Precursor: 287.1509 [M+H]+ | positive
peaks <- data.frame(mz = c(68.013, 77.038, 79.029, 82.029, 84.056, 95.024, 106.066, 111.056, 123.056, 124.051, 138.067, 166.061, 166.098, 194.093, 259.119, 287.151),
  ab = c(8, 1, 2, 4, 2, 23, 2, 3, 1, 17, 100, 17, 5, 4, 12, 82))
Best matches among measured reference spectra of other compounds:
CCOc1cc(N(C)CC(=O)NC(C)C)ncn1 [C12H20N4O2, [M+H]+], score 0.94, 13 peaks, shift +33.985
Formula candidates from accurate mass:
C7H20ClFN8O (+1.3 ppm), C15H18N4O2 (+2.3 ppm), C13H23N2O3P (-3.5 ppm), C12H24F2O3S (+7.7 ppm); 23 CHNOPSFCl formulas within 10 ppm
Predicted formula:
C15H18N4O2
The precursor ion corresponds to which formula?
C15H19N4O2+
Main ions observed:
259.119 C13H15N4O2+, 194.093 C9H12N3O2+, 166.098 C8H12N3O+, 166.061 C7H8N3O2+, 138.067 C6H8N3O+, 124.051 C5H6N3O+, 95.024 C4H3N2O+, 68.013 C3H2NO+
Structural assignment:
n1cnc(OCC)cc1N(C)CC(=O)Nc1ccccc1
Which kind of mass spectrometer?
Bruker timsTOF Pro 2
Collision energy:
20/40/60 eV combined
Collision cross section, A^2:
172.4
